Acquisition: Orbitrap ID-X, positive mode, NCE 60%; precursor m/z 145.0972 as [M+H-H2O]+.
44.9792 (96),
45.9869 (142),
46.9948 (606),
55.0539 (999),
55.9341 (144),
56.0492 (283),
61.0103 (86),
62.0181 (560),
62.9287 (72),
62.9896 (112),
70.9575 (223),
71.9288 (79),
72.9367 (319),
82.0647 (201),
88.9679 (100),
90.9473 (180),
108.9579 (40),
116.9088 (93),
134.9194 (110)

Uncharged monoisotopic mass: 162.1004
Empirical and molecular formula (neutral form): C6H14N2O3
